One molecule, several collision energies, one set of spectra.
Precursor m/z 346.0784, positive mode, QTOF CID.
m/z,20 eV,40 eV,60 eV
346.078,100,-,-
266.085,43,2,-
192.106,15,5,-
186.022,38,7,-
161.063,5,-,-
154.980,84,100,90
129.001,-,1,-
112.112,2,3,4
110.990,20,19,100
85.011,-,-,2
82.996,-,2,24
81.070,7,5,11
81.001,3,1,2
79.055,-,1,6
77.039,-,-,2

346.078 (C14H20NO5S2+) is most intense at low collision energy but is overtaken by 110.990 (C5H3OS+) at high collision energy.
Question: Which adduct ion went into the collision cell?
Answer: [M+H]+
Question: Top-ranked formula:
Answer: C14H19NO5S2
Question: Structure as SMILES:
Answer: CN(C(=O)c1ccc(C(=O)O)s1)C1CCCCC1S(C)(=O)=O
